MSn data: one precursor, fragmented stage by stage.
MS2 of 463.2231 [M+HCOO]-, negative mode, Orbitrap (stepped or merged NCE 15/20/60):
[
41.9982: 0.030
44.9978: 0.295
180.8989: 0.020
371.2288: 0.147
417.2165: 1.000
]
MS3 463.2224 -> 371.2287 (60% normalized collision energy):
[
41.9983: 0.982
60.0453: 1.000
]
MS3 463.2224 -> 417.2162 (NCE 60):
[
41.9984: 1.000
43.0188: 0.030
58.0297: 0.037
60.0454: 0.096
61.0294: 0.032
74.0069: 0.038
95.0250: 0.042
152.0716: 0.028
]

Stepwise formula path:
C19H35N4O7S- -(C2H4O2S)-> C17H31N4O5-
C19H35N4O7S- -(CH2O2)-> C18H33N4O5S-
formula: C18H34N4O5S
name: Biotin-PEG3-Amine
smiles: NCCOCCOCCOCCNC(=O)CCCCC1SCC2NC(=O)NC21
